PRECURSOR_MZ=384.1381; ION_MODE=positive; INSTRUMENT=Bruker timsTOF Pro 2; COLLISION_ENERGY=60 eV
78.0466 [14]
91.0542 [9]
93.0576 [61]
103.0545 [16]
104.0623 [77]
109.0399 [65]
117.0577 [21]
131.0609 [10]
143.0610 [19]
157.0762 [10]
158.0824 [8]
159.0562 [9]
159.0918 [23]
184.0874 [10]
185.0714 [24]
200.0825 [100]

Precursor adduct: [M+H]+. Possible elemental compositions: C20H21N3O3S (+1.2 ppm), C12H25N5O5S2 (+2.9 ppm), C11H20F2N7O4P (+6.7 ppm); 112 CHNOPSFCl formulas within 10 ppm. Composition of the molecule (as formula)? C20H21N3O3S. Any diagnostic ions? 91.0542 = benzyl/tropylium. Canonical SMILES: Cc1cc(C(=O)NCc2ccc(CS(C)(=O)=O)cc2)nn1-c1ccccc1.
